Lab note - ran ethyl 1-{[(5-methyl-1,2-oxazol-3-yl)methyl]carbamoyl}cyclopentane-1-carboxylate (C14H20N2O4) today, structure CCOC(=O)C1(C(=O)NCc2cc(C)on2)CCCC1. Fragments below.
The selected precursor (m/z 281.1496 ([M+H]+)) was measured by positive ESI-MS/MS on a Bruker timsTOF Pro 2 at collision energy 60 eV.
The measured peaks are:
65.0391; 0.17 (C5H5+)
67.0548; 1.00 (C5H7+)
84.0452; 0.03 (C4H6NO+)
85.0651; 0.04 (C5H9O+)
95.0493; 0.20 (C6H7O+)
96.0450; 0.35 (C5H6NO+)
113.0713; 0.07 (C5H9N2O+)
CCS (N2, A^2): 164.9
